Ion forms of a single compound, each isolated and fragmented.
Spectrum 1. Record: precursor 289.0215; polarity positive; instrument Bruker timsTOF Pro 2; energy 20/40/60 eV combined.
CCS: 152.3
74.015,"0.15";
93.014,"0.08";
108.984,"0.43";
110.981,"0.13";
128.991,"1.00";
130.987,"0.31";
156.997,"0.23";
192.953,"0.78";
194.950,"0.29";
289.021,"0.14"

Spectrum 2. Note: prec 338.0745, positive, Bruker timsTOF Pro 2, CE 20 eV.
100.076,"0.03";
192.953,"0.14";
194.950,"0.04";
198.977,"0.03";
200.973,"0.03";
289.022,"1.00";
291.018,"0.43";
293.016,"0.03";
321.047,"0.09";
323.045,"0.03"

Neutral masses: 320.0404 from 289.0215 as [M+H-CH3OH]+; 320.0407 from 338.0745 as [M+NH4]+.
- So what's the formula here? C12H14ClFN2O3S
- Which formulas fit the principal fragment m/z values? from the [M+H-CH3OH]+ precursor, 192.953 C6H3ClFO2S+; 128.991 C6H3ClF+; 108.984 C6H2Cl+; 93.014 C6H2F+; 74.015 C6H2+
- Annotation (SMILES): COCCN(CCC#N)S(=O)(=O)c1cccc(Cl)c1F
